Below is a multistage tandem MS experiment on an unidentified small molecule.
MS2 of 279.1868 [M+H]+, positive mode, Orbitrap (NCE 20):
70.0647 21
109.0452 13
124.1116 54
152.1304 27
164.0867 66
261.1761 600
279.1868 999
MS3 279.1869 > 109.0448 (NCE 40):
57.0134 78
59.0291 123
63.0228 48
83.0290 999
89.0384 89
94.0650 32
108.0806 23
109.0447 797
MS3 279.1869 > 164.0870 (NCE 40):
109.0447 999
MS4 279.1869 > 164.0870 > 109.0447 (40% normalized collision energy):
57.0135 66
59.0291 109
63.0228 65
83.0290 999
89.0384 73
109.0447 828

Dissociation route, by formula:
C16H24FN2O+ -(C9H18N2O)-> C7H6F+
C16H24FN2O+ -(C6H13NO)-> C10H11FN+ -(C3H5N)-> C7H6F+
Molecular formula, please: C16H23FN2O. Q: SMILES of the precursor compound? OC(CN1CCN(Cc2ccccc2F)CC1)C1CC1.
